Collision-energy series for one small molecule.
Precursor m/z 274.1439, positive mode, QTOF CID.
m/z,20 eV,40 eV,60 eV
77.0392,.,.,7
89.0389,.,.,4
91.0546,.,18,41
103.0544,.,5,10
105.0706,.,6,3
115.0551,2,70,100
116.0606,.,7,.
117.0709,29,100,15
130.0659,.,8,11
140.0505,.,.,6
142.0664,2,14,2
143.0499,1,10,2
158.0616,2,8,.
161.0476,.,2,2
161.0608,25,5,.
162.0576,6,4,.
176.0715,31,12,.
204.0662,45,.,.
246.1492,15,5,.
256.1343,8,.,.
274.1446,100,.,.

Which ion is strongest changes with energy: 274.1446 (C16H20NO3+) at the low end, 115.0551 (C9H7+) at the high end.
Question: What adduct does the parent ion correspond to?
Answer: [M+H]+
Question: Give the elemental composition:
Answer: C16H19NO3
Question: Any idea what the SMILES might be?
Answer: C1Cc2c(cccc2C(=O)O)CN1C(=O)C1(CC)CC1
